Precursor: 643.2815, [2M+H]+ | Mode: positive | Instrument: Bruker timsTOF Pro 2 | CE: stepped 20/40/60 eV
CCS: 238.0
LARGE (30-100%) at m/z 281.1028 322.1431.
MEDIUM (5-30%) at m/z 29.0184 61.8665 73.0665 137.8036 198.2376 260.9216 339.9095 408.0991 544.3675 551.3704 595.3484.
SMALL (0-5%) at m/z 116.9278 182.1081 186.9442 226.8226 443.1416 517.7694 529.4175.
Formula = C20H19NO3
Groups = amide; benzene ring
Smiles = Cc1cccc(C)c1NC(=O)c1cc(=O)c2ccc(C)c(C)c2o1
